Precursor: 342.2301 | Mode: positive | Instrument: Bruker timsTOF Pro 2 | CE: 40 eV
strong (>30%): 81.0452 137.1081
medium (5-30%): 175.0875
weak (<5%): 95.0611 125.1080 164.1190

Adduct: [M+H]+
Formula: C19H27N5O
Smiles: CC(C)Cn1cc(CNCC2CC(=O)N(C)C2c2cccnc2)cn1
